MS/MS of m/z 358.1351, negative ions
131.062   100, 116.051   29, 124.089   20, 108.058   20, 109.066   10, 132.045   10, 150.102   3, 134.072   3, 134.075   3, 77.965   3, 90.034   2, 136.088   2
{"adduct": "[M-H]-", "neutral_mass": "359.1416", "formula": "C17H21N5O2S", "smiles": "Cc1cccc(S(=O)(=O)NC2CCc3nnc(C(C)C)n3C2)c1C#N", "instrument": "Bruker timsTOF Pro 2", "collision_energy": "60 eV", "ccs": "186.7"}
